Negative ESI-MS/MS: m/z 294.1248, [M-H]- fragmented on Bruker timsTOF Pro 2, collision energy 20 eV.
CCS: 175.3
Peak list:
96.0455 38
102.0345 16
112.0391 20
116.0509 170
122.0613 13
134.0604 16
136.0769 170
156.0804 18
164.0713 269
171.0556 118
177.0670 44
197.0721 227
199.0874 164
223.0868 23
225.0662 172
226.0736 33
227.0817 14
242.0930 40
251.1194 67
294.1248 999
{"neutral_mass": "295.1321", "formula": "C17H17N3O2", "precursor_ion": "C17H16N3O2-", "neutral_losses": "CHNO (isocyanic acid) to 251.1194", "smiles": "CC#CCNC(=O)C1CCC(=O)N1Cc1cccc(C#N)c1"}
